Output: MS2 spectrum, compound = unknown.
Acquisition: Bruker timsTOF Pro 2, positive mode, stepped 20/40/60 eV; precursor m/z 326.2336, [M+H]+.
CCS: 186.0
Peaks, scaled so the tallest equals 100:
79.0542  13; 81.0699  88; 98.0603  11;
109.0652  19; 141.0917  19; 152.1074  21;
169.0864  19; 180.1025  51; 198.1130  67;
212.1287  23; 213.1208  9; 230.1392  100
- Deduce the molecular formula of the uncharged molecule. C18H31NO4
- Annotation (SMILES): COC(=O)C1CCC(C(=O)NCCOC2CCCCCC2)CC1
